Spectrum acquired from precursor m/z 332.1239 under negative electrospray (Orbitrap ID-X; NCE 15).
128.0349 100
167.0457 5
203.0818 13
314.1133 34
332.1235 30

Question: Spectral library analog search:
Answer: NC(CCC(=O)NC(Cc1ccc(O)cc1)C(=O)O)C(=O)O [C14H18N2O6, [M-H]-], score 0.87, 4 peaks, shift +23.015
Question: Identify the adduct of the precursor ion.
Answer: [M-H]-
Question: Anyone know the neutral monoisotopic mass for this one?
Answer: 333.1325
Question: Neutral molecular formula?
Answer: C16H19N3O5
Question: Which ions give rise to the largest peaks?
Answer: 314.1133 C16H16N3O4-; 203.0818 C11H11N2O2-; 167.0457 C7H7N2O3-; 128.0349 C5H6NO3-
Question: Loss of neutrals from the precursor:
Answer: H2O (water) to 314.1133, C5H7NO3 (pyroglutamic acid) to 203.0818
Question: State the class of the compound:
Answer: Carboxylic acids and derivatives / Amino acids, peptides, and analogues
Question: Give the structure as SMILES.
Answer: NC(CCC(=O)NC(Cc1c[nH]c2ccccc12)C(=O)O)C(=O)O
Question: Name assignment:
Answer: Bestim
